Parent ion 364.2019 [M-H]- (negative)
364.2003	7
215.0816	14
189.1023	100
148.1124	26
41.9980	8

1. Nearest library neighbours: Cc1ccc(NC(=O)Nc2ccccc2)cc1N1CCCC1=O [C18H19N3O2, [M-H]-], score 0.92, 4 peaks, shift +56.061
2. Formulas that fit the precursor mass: C12H25F2N9O2 (-2.1 ppm), C14H28F5N3O2 (-2.7 ppm), C22H27N3O2 (-3.2 ppm), C14H29ClFN7O (-3.9 ppm); 17 CHNOPSFCl formulas within 5 ppm
3. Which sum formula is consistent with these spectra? C22H27N3O2
4. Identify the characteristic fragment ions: 41.9980 = cyanate
5. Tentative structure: CC(C)(C)c1ccc(NC(=O)NCC2CC(=O)N(c3ccccc3)C2)cc1
6. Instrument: Orbitrap ID-X
7. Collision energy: 15% (normalized)
